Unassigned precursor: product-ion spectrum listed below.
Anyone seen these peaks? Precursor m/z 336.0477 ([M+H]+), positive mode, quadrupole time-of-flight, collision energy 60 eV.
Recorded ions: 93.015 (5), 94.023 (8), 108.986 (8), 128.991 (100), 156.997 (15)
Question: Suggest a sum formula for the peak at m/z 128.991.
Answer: C6H3ClF+
Question: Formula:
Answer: C13H15ClFNO4S
Question: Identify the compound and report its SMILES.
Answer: O=C(O)CC1CCCCN1S(=O)(=O)c1cc(F)cc(Cl)c1
